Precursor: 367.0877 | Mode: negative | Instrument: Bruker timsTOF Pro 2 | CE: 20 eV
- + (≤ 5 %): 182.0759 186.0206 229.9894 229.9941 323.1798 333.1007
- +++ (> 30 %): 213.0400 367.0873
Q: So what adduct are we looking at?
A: [M-H]-
Q: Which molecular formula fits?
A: C13H19F3N4OS2
Q: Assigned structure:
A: CC(Sc1nnc(NC2CCCCC2)s1)C(=O)NCC(F)(F)F
